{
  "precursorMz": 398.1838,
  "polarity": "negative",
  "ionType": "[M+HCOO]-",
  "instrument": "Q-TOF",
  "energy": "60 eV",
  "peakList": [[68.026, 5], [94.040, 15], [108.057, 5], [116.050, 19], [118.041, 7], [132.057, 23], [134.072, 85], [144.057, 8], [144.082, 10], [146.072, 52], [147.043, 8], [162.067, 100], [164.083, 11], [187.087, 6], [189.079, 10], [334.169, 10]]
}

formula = C19H23N5O2
smiles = CCn1cc(C(=O)NCC2CC(c3nnc[nH]3)CC2O)c2ccccc21
